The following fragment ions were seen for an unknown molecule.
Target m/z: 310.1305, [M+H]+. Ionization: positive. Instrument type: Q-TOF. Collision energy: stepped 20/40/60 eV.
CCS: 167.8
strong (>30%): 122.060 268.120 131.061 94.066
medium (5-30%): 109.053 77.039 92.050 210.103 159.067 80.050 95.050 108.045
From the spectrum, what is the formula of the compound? C16H15N5O2
Suggested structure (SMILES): CC(=O)Nc1ccccc1OCc1nnnn1-c1ccccc1
